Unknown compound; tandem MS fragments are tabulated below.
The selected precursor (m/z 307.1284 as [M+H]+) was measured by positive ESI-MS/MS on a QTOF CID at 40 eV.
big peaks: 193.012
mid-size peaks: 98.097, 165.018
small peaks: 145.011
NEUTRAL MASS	306.1202
FORMULA	C16H19FN2OS
RDBE	8
GROUPS	amide, secondary amine, benzene ring, piperidine, thiophene, aryl fluoride
SMILES	Cc1c(C(=O)NC2CCNCC2C)sc2cccc(F)c12
